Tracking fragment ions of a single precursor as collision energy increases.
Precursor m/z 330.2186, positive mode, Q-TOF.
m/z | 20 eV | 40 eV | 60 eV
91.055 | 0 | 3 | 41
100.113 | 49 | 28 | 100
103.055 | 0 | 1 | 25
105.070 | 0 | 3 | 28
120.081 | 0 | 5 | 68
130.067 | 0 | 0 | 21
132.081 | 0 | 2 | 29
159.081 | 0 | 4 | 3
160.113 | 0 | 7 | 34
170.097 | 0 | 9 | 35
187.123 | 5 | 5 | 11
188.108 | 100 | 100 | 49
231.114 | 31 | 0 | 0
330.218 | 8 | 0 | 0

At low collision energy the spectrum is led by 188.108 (C12H14NO+); at high energy, 100.113 (C6H14N+) takes over.
Question: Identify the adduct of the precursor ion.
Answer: [M+H]+
Question: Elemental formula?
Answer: C19H27N3O2
Question: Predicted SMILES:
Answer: CC1CCCN(C(=O)NC(CN2CCCC2=O)c2ccccc2)C1
Question: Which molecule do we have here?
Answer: 3-methyl-N-[2-(2-oxopyrrolidin-1-yl)-1-phenylethyl]piperidine-1-carboxamide
